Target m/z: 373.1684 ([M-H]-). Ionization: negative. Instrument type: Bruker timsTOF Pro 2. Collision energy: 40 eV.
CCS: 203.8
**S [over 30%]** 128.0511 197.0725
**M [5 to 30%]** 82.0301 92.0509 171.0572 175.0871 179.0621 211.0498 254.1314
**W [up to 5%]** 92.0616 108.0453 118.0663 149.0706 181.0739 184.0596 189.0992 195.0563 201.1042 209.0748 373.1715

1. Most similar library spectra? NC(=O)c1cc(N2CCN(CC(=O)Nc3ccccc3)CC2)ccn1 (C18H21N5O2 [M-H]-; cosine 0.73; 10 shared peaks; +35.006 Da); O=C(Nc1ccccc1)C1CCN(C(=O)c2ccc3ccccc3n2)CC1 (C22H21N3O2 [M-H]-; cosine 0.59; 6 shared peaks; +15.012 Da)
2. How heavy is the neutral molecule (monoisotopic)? 374.1743
3. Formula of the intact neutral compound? C22H22N4O2
4. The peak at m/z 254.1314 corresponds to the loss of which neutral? C7H5NO
5. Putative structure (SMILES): O=C(CN1CCN(C(=O)c2ccc3ncccc3c2)CC1)Nc1ccccc1
